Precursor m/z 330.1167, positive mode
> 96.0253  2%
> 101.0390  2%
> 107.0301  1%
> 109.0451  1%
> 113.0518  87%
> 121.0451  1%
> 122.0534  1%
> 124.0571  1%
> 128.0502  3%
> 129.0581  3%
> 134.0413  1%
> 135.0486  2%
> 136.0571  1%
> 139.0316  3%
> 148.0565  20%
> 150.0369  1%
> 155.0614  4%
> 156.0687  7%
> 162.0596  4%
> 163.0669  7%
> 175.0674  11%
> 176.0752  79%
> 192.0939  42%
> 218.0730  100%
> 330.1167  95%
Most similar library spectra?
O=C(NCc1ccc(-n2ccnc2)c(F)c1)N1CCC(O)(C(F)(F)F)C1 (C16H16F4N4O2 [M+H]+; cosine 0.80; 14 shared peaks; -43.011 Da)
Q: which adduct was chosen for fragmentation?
[M+H]+
Formulas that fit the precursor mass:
C16H13F2N5O (+1.8 ppm), C12H20N5O2PS (+5.7 ppm), C15H21Cl2N3O (+9.9 ppm); 56 CHNOPSFCl formulas within 10 ppm
Neutral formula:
C16H13F2N5O
What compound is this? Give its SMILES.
O=C(NCc1ccc(-n2ccnc2)c(F)c1)Nc1ccncc1F
Compound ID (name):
1-{[3-fluoro-4-(1H-imidazol-1-yl)phenyl]methyl}-3-(3-fluoropyridin-4-yl)urea
Which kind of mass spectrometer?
Bruker timsTOF Pro 2
CE:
stepped 20/40/60 eV
CCS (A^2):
186.3
